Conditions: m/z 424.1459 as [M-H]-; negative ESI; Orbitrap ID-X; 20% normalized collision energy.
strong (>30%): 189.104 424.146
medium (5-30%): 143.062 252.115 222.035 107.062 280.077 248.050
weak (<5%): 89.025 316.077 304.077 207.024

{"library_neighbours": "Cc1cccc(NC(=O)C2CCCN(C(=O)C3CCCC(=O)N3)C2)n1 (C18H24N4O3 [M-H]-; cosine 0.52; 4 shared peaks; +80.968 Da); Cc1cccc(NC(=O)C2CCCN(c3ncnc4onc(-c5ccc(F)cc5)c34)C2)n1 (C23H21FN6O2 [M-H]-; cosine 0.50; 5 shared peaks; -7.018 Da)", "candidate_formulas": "C14H28F4N3O3PS (+1.6 ppm), C21H23N5O3S (+2.4 ppm), C19H25F2N5S2 (+2.9 ppm); 89 CHNOPSFCl formulas within 5 ppm", "formula": "C21H23N5O3S", "fragments": "316.077 C15H14N3O3S-, 189.104 C11H13N2O-, 143.062 C9H7N2-, 107.062 C6H7N2-", "smiles": "Cc1ccc(NC(=O)C2CCCN(S(=O)(=O)c3cnn(-c4ccccc4)c3)C2)nc1"}
